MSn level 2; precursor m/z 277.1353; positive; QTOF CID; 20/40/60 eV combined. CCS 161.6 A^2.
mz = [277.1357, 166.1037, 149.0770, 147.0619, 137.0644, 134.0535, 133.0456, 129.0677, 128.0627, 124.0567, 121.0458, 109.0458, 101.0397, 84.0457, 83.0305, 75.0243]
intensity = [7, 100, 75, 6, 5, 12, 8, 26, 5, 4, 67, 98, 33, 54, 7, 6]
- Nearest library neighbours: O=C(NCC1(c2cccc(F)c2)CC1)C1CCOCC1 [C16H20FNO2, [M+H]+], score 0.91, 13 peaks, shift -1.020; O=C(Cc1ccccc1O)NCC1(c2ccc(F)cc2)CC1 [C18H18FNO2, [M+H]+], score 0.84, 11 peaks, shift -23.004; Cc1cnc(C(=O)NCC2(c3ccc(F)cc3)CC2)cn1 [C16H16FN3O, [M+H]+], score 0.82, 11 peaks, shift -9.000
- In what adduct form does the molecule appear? [M+H]+
- What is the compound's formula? C15H17FN2O2
- Formula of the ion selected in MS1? C15H18FN2O2+
- Structural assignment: c1(C2(CNC(=O)C3CCC(=O)N3)CC2)ccc(F)cc1
